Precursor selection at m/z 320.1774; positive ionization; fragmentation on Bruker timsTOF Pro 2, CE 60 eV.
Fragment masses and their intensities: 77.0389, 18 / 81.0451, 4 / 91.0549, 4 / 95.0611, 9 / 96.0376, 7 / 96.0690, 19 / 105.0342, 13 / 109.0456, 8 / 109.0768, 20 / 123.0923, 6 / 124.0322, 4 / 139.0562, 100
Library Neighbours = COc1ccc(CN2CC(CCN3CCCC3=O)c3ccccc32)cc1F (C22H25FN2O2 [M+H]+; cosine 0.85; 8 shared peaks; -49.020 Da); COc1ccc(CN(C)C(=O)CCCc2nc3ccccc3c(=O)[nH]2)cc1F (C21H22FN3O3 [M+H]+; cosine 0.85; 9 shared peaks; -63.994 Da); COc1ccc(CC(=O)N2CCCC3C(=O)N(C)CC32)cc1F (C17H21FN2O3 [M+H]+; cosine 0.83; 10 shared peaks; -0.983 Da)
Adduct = [M+H]+
Formula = C17H22FN3O2
Fragments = 139.0562 C8H8FO+; 109.0456 C7H6F+; 96.0690 C5H8N2+; 96.0376 C6H5F+; 77.0389 C6H5+
Diagnostic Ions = 109.0456 = fluorobenzyl; 77.0389 = phenyl
Smiles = COc1ccc(CN(C)C(=O)Cn2ccnc2C(C)C)cc1F
